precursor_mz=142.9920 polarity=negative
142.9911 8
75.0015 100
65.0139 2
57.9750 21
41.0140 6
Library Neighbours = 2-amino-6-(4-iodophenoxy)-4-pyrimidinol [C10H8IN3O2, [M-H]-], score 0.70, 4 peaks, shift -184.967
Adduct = [M-H]-
Candidate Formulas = C4H4N2O2S (-0.5 ppm), C3H6ClFO3 (+2.3 ppm)
Formula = C4H4N2O2S
Precursor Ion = C4H3N2O2S-
Fragments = 57.9750 CNS-, 41.0140 CHN2-
Rdbe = 4
Smiles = O=C1CC(=O)NC(S)=N1
Name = 2-THIOBARBITURIC ACID
Instrument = Orbitrap ID-X
Collision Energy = NCE 45
